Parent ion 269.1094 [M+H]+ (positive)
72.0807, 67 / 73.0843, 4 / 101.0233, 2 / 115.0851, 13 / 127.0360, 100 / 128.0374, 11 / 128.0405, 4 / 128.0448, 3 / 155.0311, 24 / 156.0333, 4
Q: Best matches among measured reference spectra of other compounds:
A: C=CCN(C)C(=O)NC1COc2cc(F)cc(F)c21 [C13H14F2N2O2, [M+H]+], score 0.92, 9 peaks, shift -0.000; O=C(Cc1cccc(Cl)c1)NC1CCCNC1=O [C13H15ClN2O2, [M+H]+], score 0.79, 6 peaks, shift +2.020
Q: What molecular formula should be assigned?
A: C13H14F2N2O2
Q: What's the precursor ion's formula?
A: C13H15F2N2O2+
Q: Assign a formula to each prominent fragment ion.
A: 155.0311 C8H5F2O+; 128.0448 C7H6F2+; 127.0360 C7H5F2+; 72.0807 C4H10N+
Q: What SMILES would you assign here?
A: C=C(C)CNC(=O)NC1COc2cc(F)cc(F)c21
Q: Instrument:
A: Bruker timsTOF Pro 2
Q: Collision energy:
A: 40 eV
Q: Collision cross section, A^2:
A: 155.4
